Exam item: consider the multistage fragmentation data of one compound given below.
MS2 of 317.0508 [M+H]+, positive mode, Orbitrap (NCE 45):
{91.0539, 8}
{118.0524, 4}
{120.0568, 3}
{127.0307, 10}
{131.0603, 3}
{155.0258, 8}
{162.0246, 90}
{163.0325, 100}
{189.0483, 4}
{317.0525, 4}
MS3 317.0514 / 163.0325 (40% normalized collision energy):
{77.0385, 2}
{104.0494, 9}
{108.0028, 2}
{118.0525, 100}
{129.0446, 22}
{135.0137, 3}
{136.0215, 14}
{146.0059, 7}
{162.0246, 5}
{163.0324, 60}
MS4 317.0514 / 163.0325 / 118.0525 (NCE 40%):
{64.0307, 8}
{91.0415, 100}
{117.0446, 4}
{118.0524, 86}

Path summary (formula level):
C16H14ClN2OS+, minus C8H7ClO gives C8H7N2S+, minus CHS gives C7H6N2+
formula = C16H13ClN2OS
smiles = Clc1ccc(OCCSc2ncnc3ccccc23)cc1
name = 4-{[2-(4-chlorophenoxy)ethyl]sulfanyl}quinazoline
